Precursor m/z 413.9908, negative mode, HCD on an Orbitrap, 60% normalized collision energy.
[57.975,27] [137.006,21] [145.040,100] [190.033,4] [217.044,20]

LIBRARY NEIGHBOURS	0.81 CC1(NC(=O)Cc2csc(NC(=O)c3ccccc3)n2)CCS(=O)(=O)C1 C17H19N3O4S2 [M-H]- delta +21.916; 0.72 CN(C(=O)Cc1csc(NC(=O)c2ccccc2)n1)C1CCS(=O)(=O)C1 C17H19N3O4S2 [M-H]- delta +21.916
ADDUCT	[M-H]-
FORMULA	C18H14BrN3O2S
SMILES	O=C(Cc1csc(NC(=O)c2ccccc2)n1)Nc1cccc(Br)c1
